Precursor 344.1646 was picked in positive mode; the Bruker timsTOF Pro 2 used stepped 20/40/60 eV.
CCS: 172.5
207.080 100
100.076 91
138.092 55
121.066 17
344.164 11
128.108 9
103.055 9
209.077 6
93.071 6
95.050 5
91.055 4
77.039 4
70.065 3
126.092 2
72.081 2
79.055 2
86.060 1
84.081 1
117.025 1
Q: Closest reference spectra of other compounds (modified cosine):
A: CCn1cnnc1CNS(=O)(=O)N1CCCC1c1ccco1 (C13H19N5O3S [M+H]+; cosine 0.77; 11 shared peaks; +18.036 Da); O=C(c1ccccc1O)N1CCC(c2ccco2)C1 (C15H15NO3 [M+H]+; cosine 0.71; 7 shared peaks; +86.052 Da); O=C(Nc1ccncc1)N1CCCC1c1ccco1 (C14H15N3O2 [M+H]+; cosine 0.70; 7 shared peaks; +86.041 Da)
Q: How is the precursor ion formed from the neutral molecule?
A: [M+H]+
Q: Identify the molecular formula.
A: C15H25N3O4S
Q: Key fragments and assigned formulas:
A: 138.092 C8H12NO+, 121.066 C8H9O+, 100.076 C5H10NO+
Q: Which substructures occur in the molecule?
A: tertiary amine; sulfonamide; morpholine; pyrrolidine; furan
Q: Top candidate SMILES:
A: CC(CN1CCOCC1)NS(=O)(=O)N1CCCC1c1ccco1
Q: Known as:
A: 2-(furan-2-yl)-N-[1-(morpholin-4-yl)propan-2-yl]pyrrolidine-1-sulfonamide
